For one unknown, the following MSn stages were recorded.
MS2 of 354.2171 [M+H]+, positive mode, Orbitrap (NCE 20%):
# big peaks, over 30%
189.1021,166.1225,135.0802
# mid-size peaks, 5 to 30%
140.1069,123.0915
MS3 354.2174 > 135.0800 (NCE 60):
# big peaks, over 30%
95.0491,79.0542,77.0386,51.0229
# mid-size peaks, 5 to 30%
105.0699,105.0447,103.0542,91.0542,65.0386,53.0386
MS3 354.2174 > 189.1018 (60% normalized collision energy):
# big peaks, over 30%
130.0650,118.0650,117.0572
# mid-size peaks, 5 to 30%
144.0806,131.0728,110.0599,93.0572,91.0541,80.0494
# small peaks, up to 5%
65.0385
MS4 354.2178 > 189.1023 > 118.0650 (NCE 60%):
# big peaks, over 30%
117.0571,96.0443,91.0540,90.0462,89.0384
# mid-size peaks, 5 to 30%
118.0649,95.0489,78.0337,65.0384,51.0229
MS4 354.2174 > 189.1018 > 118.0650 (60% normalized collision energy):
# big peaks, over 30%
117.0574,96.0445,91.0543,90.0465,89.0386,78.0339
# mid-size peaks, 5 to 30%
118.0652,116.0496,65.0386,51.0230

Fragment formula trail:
C21H28N3O2+ -(C12H17N3O)-> C9H11O+
C21H28N3O2+ -(C10H15NO)-> C11H13N2O+ -(C3H5NO)-> C8H8N+
C21H28N3O2+ -(C10H15NO)-> C11H13N2O+ -(C3H5NO)-> C8H8N+
1. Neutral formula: C21H27N3O2
2. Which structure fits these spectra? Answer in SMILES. COc1ccc(C)cc1CN(C)C(=O)NCC1(c2ccccn2)CCC1
